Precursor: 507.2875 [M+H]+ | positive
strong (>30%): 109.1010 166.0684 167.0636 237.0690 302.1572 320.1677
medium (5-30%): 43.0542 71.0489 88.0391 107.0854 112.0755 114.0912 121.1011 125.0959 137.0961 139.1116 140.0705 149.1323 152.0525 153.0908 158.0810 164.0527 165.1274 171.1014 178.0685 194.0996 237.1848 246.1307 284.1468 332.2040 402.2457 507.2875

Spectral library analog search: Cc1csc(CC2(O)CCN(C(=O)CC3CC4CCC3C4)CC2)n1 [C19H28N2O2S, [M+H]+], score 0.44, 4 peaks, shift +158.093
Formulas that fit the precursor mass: C28H43FN2OS2 (+0.3 ppm), C30H47ClS2 (-1.1 ppm), C27H42N2O5S (-2.4 ppm), C23H38F4N6S (-2.5 ppm), C27H39F5O3 (-3.4 ppm); 93 CHNOPSFCl formulas within 5 ppm
Chemical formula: C27H42N2O5S
Annotate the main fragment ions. 43.0542 C3H7+
Assigned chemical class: Macrolides and analogues / Epothilones and analogues
Q: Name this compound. Ixabepilone
Annotation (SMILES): CC(=Cc1csc(C)n1)C1CC2OC2(C)CCCC(C)C(O)C(C)C(=O)C(C)(C)C(O)CC(=O)N1
Instrument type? Orbitrap ID-X
Collision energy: NCE 30%
